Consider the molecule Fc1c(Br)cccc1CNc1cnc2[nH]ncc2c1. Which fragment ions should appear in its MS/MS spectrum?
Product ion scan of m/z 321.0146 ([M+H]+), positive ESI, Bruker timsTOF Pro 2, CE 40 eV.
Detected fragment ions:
321.013	7
301.009	3 <C13H10BrN4+>
186.956	31 <C7H5BrF+>
134.060	100 <C6H6N4+>
108.038	7 <C7H5F+>
107.049	26
